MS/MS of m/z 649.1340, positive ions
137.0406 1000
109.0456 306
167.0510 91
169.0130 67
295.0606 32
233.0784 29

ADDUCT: [2M+H]+
FORMULA: C16H14F2O3S
SMILES: O=S(Cc1ccccc1F)Cc1cc(F)cc2c1OCOC2
INSTRUMENT: Bruker timsTOF Pro 2
COLLISION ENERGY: 60 eV
CCS: 233.5
